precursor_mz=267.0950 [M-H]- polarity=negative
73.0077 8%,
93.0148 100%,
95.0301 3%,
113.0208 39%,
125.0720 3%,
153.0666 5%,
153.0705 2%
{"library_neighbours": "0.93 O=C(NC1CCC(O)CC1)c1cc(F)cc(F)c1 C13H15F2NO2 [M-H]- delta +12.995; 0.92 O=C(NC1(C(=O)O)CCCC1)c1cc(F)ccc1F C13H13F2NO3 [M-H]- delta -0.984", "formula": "C13H14F2N2O2", "rdbe": "7", "smiles": "O=C(CNC(=O)c1ccc(F)cc1F)NCC1CC1", "instrument": "Bruker timsTOF Pro 2", "collision_energy": "40 eV", "ccs": "161.2"}
